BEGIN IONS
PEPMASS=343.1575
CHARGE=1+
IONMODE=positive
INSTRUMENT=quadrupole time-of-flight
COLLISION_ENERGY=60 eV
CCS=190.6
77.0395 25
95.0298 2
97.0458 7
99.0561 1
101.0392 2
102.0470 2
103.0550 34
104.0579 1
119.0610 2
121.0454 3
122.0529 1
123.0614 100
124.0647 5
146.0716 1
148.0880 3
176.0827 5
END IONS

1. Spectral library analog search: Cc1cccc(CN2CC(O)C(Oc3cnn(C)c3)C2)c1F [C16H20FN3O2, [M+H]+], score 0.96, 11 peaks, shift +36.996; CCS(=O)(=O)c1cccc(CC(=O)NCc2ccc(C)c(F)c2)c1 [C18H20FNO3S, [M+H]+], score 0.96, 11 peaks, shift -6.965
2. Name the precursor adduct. [M+H]+
3. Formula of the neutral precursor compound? C18H19FN4O2
4. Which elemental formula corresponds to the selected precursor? C18H20FN4O2+
5. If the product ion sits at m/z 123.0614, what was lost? C10H12N4O2
6. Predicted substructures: amide, lactam, benzene ring, pyridine, piperazine, aryl fluoride
7. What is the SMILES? Cc1ccc(CNC(=O)c2cc(N3CCNC(=O)C3)ccn2)cc1F
